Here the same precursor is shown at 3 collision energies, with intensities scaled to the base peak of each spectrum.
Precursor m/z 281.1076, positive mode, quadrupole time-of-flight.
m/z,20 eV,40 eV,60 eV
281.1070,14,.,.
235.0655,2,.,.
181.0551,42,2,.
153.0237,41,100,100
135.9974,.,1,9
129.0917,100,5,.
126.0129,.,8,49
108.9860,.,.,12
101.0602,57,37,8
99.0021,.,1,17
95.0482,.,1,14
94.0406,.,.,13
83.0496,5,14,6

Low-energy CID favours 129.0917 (C7H13O2+), whereas high-energy CID favours 153.0237 (C5H5N4S+).
adduct	[M+H]+
fragments	181.0551 C7H9N4S+; 153.0237 C5H5N4S+; 129.0917 C7H13O2+; 101.0602 C5H9O2+; 95.0482 C6H7O+; 83.0496 C5H7O+
formula	C12H16N4O2S
smiles	CCOC(=O)CCC(C)Sc1nc2ncncc2[nH]1
name	ethyl 4-(7H-purin-8-ylsulfanyl)pentanoate
